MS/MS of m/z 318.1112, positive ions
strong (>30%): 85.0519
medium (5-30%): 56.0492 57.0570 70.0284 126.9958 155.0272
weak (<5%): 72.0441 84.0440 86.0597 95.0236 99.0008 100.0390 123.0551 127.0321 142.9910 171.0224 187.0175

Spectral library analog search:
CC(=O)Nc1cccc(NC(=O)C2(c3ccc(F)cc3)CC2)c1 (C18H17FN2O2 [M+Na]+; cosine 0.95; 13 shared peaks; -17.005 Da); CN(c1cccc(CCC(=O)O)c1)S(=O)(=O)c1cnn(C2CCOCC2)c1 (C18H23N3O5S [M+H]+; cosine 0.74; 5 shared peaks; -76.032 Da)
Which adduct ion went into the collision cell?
[M+H]+
Elemental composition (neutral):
C12H19N3O5S
State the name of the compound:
ethyl 1-ethyl-3-(morpholin-4-ylsulfonyl)-1H-pyrazole-4-carboxylate
Write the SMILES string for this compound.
CCOC(=O)c1cn(CC)nc1S(=O)(=O)N1CCOCC1
Instrument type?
Orbitrap ID-X
Energy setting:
60% (normalized)
